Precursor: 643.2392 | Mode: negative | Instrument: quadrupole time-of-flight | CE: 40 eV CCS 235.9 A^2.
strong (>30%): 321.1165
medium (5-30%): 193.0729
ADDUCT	[2M-H]-
NEUTRAL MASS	322.1241
FORMULA	C15H16F2N4O2
FRAGMENTS	321.1165 C15H15F2N4O2-; 193.0729 C8H9N4O2-
GROUPS	amide; benzene ring; aryl fluoride
SMILES	c1(F)cc(F)c(C(=O)NC2CCOC2c2nc(C)n[nH]2)cc1C
